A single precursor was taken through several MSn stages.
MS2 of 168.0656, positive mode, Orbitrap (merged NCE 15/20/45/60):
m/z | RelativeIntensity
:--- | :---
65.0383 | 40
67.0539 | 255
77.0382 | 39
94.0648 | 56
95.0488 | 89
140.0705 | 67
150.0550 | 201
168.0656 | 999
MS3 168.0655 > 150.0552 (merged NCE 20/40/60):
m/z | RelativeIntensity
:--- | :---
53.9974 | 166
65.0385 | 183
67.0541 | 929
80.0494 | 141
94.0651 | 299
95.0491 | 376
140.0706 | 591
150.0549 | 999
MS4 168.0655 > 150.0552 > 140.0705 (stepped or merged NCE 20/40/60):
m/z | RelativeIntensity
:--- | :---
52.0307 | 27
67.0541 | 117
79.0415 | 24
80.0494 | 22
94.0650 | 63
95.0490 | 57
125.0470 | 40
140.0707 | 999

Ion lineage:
C8H10NO3+ -(H2O)-> C8H8NO2+
Which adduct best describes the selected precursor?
[M+H]+
Composition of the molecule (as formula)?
C8H9NO3
Suggested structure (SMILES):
CCc1c[nH]c(=O)c(C(=O)O)c1
